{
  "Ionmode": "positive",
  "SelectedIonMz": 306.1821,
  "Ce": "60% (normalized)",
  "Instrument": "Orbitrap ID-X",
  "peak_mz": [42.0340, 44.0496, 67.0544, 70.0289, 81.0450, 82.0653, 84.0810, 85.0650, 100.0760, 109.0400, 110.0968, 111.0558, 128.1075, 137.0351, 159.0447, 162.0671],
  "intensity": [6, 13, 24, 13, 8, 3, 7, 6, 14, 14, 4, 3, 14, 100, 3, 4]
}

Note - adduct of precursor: [M+H]+. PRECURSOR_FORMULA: C16H24N3O3+. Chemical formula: C16H23N3O3. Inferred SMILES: C1COCC2(CC2)CN1C(=O)Nc1cccnc1OC(C)C.
